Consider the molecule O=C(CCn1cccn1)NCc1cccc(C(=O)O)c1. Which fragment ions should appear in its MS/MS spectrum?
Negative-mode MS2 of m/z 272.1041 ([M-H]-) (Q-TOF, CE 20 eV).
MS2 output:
large: 160.0766 [C10H10NO-] 204.0670 [C11H10NO3-] 228.1151 [C13H14N3O-] 272.1052 [C14H14N3O3-]
medium: 67.0313 [C3H3N2-]
small: 121.0404 [C6H5N2O-]
CCS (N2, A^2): 163.5
